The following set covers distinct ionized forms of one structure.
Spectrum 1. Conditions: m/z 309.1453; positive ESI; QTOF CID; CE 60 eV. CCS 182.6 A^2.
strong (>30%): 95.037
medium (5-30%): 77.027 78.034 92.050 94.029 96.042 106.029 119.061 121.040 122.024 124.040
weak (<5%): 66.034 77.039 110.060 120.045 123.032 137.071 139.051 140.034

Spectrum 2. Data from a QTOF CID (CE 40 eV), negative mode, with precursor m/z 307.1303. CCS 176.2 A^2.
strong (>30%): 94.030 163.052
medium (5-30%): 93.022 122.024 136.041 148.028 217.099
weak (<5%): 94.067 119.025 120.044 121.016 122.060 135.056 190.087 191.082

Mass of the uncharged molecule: 308.1380 from 309.1453 as [M+H]+, 308.1376 from 307.1303 as [M-H]-.
Suggest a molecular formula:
C15H20N2O5
Peak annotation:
from the [M+H]+ precursor, 106.029 C6H4NO+; 95.037 C5H5NO+; 94.029 C5H4NO+; 78.034 C5H4N+; 77.027 C5H3N+
Translate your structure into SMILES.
C(=O)(O)C1(NC(=O)c2cc[nH]c(=O)c2)CC(OCC)C1(C)C
